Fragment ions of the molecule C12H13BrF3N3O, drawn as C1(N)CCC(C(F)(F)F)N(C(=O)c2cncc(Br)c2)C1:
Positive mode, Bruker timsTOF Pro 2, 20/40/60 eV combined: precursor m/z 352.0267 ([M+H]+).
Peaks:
{"masses": [76.019, 79.043, 130.950, 150.053, 152.069, 155.945, 157.961, 165.064, 167.079, 183.940, 185.955, 219.074, 231.074, 272.102, 335.001, 352.027], "heights": [4, 2, 6, 4, 8, 76, 10, 7, 2, 100, 49, 2, 10, 2, 32, 78], "assignment": ["", "", "", "C6H7F3N+", "C6H9F3N+", "C5H3BrN+", "", "C6H8F3N2+", "C6H10F3N2+", "C6H3BrNO+", "C6H5BrNO+", "", "C10H10F3N2O+", "C12H13F3N3O+", "C12H11BrF3N2O+", "C12H14BrF3N3O+"]}
Ion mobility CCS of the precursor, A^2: 170.8
